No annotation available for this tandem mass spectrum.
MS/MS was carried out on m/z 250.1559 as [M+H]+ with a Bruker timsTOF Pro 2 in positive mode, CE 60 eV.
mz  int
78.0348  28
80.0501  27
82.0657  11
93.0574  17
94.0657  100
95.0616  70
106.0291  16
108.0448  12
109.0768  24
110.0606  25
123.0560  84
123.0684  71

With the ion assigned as [M+H]+, the free molecule has mass 250.1559 - 1.0073 = 249.1486.
Note: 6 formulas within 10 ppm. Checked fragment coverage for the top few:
C10H20FN3O3 -1.0 ppm, 23%
C11H24NO3P -3.0 ppm, 2%
C13H19N3O2 +3.6 ppm, 80%
C8H20ClN7 +7.0 ppm, 40%
C10H23N3O2S -9.9 ppm, 2%
Formula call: C13H19N3O2 | +3.6 ppm | RDBE 6
Working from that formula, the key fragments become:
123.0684 C7H9NO+, loss of C6H11N2O
123.0560 C6H7N2O+, loss of C7H13NO
95.0616 C5H7N2+, loss of C8H13NO2
94.0657 C6H8N+, loss of C7H12N2O2
78.0348 C5H4N+, loss of C8H16N2O2
Fragment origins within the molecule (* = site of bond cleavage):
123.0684 *Cc1ccn(C)c(=O)c1
123.0560 *NCc1ccn(*)c(=O)c1
Annotated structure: 4-{[(4,4-dimethyl-2-oxopyrrolidin-3-yl)amino]methyl}-1-methyl-1,2-dihydropyridin-2-one (C13H19N3O2), Cn1ccc(CNC2C(=O)NCC2(C)C)cc1=O
